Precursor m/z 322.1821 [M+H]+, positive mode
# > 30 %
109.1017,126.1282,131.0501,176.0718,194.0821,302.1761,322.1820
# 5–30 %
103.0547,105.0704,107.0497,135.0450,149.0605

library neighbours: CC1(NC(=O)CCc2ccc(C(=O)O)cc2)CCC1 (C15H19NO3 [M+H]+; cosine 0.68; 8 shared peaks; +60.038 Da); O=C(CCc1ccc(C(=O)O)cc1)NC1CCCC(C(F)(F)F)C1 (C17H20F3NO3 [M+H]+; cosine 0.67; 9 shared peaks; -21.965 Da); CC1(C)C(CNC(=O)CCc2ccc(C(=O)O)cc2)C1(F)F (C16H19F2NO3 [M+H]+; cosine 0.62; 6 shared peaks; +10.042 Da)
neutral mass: 321.1740
candidate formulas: C18H24FNO3 (+2.5 ppm), C15H29Cl2N3 (+3.0 ppm), C16H26F3NS (+3.2 ppm), C14H23N7S (+3.9 ppm), C15H28FNO3S (-8.0 ppm); 21 CHNOPSFCl formulas within 10 ppm
formula: C18H24FNO3
fragments: 302.1761 C18H24NO3+; 194.0821 C10H12NO3+; 126.1282 C8H16N+; 109.1017 C8H13+; 107.0497 C7H7O+; 105.0704 C8H9+; 103.0547 C8H7+
smiles: CC(NC(=O)CCc1ccc(C(=O)O)cc1)C1CCC(F)CC1
instrument: Bruker timsTOF Pro 2
collision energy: stepped 20/40/60 eV
ccs: 181.1
